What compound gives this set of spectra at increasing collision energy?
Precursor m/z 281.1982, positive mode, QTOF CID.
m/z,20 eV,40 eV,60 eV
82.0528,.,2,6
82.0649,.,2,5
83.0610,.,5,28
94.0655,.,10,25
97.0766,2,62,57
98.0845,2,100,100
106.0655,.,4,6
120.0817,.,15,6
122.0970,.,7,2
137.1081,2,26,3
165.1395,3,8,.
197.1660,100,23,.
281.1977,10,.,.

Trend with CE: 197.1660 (C11H21N2O+) dominant early, 98.0845 (C5H10N2+) dominant late.
Adduct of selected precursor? [M+H]+. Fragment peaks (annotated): 197.1660 C11H21N2O+; 137.1081 C8H13N2+; 120.0817 C8H10N+; 98.0845 C5H10N2+; 97.0766 C5H9N2+; 94.0655 C6H8N+; 83.0610 C4H7N2+. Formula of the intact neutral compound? C14H24N4O2. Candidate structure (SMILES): COC1(CN2CCN(C)C(c3nc(C)no3)C2)CCC1.
